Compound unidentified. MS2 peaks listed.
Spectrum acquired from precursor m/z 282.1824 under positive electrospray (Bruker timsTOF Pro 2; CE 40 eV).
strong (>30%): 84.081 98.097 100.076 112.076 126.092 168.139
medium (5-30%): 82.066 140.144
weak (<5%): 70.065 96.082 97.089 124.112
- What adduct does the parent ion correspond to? [M+H]+
- Which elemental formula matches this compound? C14H23N3O3
- Structure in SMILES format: C1CCCN(C(CC(C)C)c2nc(COC)no2)C1=O
- Identify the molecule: 1-{1-[3-(methoxymethyl)-1,2,4-oxadiazol-5-yl]-3-methylbutyl}piperidin-2-one
